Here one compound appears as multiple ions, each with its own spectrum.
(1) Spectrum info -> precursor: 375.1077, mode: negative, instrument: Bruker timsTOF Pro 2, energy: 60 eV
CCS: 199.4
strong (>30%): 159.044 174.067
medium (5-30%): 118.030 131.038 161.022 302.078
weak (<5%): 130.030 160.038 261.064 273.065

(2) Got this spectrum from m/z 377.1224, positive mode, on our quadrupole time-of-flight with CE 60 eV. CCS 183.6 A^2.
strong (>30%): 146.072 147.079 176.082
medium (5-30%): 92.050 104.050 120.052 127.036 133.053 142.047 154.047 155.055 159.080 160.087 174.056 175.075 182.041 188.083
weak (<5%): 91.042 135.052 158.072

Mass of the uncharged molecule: 376.1150 from 375.1077 as [M-H]-, 376.1151 from 377.1224 as [M+H]+.
1. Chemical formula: C18H15F3N4O2
2. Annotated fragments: from the [M-H]- precursor, 174.067 C9H8N3O-
3. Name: 2-[4-(1-methyl-1H-1,2,4-triazol-5-yl)phenoxy]-N-[3-(trifluoromethyl)phenyl]acetamide
4. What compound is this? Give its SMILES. Cn1ncnc1-c1ccc(OCC(=O)Nc2cccc(C(F)(F)F)c2)cc1
